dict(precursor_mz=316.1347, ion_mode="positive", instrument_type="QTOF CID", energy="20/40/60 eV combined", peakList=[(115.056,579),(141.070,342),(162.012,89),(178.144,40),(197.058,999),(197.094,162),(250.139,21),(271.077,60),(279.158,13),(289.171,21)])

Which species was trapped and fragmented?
[M+H]+
Which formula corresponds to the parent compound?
C18H18FNO3
Structure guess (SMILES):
c1cc(C(=O)N2CC(F)CC2CO)ccc1Oc1ccccc1
